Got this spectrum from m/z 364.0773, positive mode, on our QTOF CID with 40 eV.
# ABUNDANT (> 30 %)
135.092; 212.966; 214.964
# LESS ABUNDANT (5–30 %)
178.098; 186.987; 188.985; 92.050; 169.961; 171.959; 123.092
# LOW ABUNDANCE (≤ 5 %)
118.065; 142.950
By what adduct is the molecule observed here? [M+H]+. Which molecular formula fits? C15H18BrN5O. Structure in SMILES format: Cc1nc(NC(=O)NCc2cccnc2N(C)C)ccc1Br.
